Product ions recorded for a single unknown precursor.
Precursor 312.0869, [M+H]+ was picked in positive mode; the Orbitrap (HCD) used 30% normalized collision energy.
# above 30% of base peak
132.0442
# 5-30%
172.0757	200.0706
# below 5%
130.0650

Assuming [M+H]+, subtracting the adduct gives 312.0869 - 1.0073 = 311.0796 Da for the neutral.
Tolerance 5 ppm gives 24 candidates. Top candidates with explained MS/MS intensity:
C17H13NO5 +0.8 ppm, 100%
C14H14FNO6 -2.9 ppm, 100%
C12H14ClN5O3 +3.6 ppm, 100%
Tie-break: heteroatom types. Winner C17H13NO5 (+0.8 ppm, RDBE 12); runner-up C14H14FNO6 needs more element kinds.
Peak-by-peak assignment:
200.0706 C12H10NO2+, loss of C5H4O3
172.0757 C11H10NO+, loss of C6H4O4
132.0442 C8H6NO+, loss of C9H8O4
Identified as O=C(OCc1ccccc1NC(=O)c1ccco1)c1ccco1 (molecular formula C17H13NO5).
